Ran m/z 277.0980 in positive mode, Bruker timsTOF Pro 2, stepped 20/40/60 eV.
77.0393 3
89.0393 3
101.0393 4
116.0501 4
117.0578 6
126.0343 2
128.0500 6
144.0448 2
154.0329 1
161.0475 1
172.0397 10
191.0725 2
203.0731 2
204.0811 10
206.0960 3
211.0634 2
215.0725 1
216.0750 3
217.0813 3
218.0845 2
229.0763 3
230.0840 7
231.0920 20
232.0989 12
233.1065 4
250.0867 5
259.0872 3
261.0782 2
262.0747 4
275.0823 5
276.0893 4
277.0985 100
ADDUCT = [M+H]+
FORMULA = C17H12N2O2
PRECURSOR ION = C17H13N2O2+
DIAGNOSTIC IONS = 77.0393 = phenyl
SMILES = O=C(O)c1ccc2nc(C=Cc3cccnc3)ccc2c1
